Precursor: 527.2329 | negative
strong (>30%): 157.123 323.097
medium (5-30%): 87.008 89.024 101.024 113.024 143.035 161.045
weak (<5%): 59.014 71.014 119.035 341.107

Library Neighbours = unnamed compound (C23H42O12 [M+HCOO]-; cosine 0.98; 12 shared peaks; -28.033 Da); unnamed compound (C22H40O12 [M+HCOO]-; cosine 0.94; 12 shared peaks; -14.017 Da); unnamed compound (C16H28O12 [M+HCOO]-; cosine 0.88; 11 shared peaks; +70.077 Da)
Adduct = [M+HCOO]-
Candidate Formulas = C18H35F5N4O3S (-0.6 ppm), C13H33F3N10O4S (-2.5 ppm), C21H38O12 (-3.4 ppm), C15H37ClF2N8O3S (-3.9 ppm), C17H35ClN8O6 (-4.4 ppm); 102 CHNOPSFCl formulas within 5 ppm
Formula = C21H38O12
Diagnostic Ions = 157.123 = fatty acyl carboxylate 9:0, 113.024 = hexuronic-acid or hexose ring fragment, 59.014 = acetate or sugar cross-ring ion
Smiles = CC(C)CCCCCC(=O)OCC1OC(OC2OC(CO)C(O)C(O)C2O)C(O)C(O)C1O
Instrument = Orbitrap ID-X
Collision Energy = NCE 30
